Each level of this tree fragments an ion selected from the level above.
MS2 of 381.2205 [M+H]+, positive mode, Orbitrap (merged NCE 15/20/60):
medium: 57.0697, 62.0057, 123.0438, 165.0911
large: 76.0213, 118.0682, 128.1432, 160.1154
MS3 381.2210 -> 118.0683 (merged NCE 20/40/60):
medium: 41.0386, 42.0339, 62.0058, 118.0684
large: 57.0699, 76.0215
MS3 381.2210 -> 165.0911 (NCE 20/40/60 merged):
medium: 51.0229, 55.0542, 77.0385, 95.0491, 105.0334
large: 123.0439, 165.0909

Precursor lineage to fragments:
C20H33N2O3S+ -(C15H21NO3)-> C5H12NS+
C20H33N2O3S+ -(C10H20N2OS)-> C10H13O2+
Formula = C20H32N2O3S
Class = Organoheterocyclic compounds > Coumarans
Smiles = CCCCN(CCCC)SN(C)C(=O)Oc1cccc2c1OC(C)(C)C2
Name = Carbosulfan
